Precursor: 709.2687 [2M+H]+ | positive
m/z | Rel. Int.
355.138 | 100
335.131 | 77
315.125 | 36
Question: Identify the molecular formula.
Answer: C16H17F3N4O2
Question: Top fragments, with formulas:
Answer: 355.138 C16H18F3N4O2+; 335.131 C16H17F2N4O2+
Question: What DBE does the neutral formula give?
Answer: 9
Question: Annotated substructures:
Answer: amide, pyridine, imidazole, trifluoromethyl
Question: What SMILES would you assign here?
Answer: Cn1ccc(C(=O)NCC2CCc3nc(C(F)(F)F)cn3C2)cc1=O
Question: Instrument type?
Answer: Bruker timsTOF Pro 2
Question: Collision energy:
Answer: 40 eV
Question: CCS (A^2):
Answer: 232.9
